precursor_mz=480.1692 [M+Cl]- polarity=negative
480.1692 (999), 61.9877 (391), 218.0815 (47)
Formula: C26H27N3O4
Fragments: 218.0815 C12H12NO3-
Smiles: COc1ccc(N2CC(NC(=O)NC(c3ccccc3)c3ccccc3)CC2=O)cc1OC
Instrument: Orbitrap ID-X
Collision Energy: merged NCE 15/20/60
